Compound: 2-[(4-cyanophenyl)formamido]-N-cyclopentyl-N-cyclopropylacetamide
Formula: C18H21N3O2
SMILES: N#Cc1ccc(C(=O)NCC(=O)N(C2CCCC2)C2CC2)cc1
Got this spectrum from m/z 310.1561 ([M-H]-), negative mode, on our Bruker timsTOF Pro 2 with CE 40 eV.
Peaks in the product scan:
large (>30%):
102.0357 [C7H4N-] 141.0460 [C9H5N2-]
medium (5-30%):
185.0361 [C10H5N2O2-]
small (<5%):
114.0350 [C8H4N-] 157.0404 [C9H5N2O-]
CCS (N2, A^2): 178.8
